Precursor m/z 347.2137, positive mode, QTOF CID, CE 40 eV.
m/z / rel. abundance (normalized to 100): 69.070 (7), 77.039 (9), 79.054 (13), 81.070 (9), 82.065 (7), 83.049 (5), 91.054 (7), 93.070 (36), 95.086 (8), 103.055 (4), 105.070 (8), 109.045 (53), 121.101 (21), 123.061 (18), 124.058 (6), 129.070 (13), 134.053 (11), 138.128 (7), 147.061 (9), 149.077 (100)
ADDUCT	[M+H]+
FORMULA	C20H27FN2O2
GROUPS	urea; benzene ring; aryl fluoride
SMILES	CC1(C)CC2(CO1)CC(NC(=O)NC1CC(c3cccc(F)c3)C1)C2
NAME	3-{7,7-dimethyl-6-oxaspiro[3.4]octan-2-yl}-1-[(1r,3r)-3-(3-fluorophenyl)cyclobutyl]urea
